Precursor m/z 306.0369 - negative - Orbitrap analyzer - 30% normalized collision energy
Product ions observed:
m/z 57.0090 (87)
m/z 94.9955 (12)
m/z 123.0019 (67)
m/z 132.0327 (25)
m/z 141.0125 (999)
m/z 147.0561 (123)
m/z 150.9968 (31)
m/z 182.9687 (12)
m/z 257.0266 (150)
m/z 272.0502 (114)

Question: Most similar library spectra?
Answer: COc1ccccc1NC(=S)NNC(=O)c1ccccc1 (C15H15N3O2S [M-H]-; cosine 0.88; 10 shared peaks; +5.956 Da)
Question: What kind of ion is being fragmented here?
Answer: [M-H]-
Question: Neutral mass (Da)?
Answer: 307.0449
Question: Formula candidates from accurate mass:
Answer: C11H15FNO4PS (-0.5 ppm), C13H13N3O2S2 (-2.4 ppm), C7H9F4N3O6 (+4.7 ppm); 36 CHNOPSFCl formulas within 5 ppm
Question: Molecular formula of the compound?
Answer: C13H13N3O2S2
Question: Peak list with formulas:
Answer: 141.0125 C5H5N2OS-; 123.0019 C5H3N2S-; 57.0090 CHN2O-
Question: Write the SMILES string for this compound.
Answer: COc1ccc(NC(=S)NNC(=O)c2cccs2)cc1
